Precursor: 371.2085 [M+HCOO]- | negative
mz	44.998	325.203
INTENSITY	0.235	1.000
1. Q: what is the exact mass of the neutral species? 326.2107
2. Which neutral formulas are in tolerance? C19H26N4O (-1.1 ppm), C11H28ClFN8 (-2.0 ppm), C16H32F2O2S (+3.6 ppm); 11 CHNOPSFCl formulas within 5 ppm
3. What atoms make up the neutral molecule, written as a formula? C19H26N4O
4. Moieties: amide; benzene ring
5. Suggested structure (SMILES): Cn1nncc1CNC(=O)c1ccc2c(c1)C(C)(C)CCC2(C)C
6. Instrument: Orbitrap ID-X
7. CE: NCE 20%
